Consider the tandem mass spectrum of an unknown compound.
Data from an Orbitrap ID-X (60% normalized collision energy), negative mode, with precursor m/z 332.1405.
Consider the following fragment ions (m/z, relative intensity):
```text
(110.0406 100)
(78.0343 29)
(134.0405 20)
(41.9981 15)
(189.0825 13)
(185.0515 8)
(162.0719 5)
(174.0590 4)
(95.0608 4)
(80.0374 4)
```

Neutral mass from [M-H]-: 332.1405 + 1.0073 = 333.1478 Da.
formula_candidates=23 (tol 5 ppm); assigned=C17H20FN3O3; error=-3.3 ppm; rdbe=9
Subformula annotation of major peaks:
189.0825 C11H10FN2-, loss of C6H9NO3
185.0515 C11H6FN2-, loss of C6H13NO3
174.0590 C10H7FN2-, loss of C7H12NO3
95.0608 C5H7N2-, loss of C12H12FNO3
78.0343 C5H4N-, loss of C12H15FN2O3
41.9981 CNO-, loss of C16H19FN2O2; cyanate
Explained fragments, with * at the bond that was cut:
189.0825 *c1cnn(-c2ccc(F)cc2)c1CC
174.0590 *Cc1c(*)cnn1-c1ccc(F)cc1
95.0608 *c1cnn(*)c1CC
All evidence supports C17H20FN3O3 with the connectivity CCc1c(C(=O)NCC(C)CC(=O)O)cnn1-c1ccc(F)cc1.
